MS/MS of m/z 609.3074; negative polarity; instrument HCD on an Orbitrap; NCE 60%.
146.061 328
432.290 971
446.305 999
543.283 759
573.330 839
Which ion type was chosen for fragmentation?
[M+Cl]-
Which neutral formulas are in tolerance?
C33H45F3N2O3 (-0.4 ppm), C27H55FO7S2 (+1.2 ppm), C31H50F3O4P (-3.3 ppm), C24H53ClFN6O2PS (+3.3 ppm); 125 CHNOPSFCl formulas within 5 ppm
Give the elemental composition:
C33H45F3N2O3
Can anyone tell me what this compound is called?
CDDO-dhTFEA
Structure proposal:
CC1(C)CCC2(C(=O)NCC(F)(F)F)CCC3(C)C(C(=O)CC4C5(C)C=C(C#N)C(=O)C(C)(C)C5CCC43C)C2C1
